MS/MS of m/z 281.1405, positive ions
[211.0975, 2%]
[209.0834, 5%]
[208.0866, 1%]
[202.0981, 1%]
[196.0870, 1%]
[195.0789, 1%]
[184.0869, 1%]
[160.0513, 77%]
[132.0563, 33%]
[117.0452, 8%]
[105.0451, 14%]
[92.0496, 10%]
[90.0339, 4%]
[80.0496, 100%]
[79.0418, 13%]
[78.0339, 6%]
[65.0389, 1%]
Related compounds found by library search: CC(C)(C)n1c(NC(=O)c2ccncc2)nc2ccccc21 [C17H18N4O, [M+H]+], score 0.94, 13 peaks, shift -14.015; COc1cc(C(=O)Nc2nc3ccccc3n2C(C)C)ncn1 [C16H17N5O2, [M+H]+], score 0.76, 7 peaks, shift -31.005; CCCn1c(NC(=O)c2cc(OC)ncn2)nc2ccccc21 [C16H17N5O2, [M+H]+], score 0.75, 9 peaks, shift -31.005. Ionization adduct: [M+H]+. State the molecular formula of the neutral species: C16H16N4O. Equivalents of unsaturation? 11. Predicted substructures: amide, benzene ring, pyridine, imidazole. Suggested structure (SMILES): CCCn1c(NC(=O)c2ccncc2)nc2ccccc21. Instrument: Bruker timsTOF Pro 2. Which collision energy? 60 eV. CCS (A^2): 170.6.
